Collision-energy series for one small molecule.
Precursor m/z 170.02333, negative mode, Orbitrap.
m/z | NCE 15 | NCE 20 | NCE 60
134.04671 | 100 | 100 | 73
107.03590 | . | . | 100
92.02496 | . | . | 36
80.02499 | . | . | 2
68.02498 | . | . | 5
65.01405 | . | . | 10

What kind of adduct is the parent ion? [M+Cl]-
Fragment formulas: 134.04671 C5H4N5-
Which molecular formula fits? C5H5N5
Origin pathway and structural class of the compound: Alkaloids; Pseudoalkaloids
Assigned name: adenine
Resolved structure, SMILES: Nc1ncnc2nc[nH]c12
